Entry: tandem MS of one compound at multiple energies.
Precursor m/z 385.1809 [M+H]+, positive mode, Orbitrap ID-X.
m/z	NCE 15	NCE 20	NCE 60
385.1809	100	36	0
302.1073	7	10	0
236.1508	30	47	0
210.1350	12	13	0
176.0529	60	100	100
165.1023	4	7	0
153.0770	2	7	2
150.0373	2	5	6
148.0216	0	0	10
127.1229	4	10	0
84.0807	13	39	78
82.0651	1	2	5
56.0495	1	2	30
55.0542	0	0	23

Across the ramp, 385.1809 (C19H25N6OS+) is the base peak at the low end and 176.0529 (C10H10NS+) at the high end.
Q: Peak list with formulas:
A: 302.1073 C14H16N5OS+; 236.1508 C11H18N5O+; 210.1350 C9H16N5O+; 176.0529 C10H10NS+; 148.0216 C8H6NS+; 84.0807 C5H10N+; 56.0495 C3H6N+; 55.0542 C4H7+
Q: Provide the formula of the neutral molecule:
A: C19H24N6OS
Q: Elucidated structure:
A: C1(n2nnc(C(=O)NC(C)Cc3nc4ccccc4s3)c2C)CCNCC1
